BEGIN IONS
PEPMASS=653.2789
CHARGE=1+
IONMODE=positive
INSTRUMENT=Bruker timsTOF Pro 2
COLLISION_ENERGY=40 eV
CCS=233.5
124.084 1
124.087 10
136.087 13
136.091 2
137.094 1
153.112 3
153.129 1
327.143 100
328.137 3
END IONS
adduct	[2M+H]+
formula	C15H17F3N4O
fragments	327.143 C15H18F3N4O+; 136.087 C7H10N3+; 124.087 C6H10N3+
smiles	Cn1c(CNC(CO)c2cc(F)c(F)c(F)c2)nnc1C1CC1
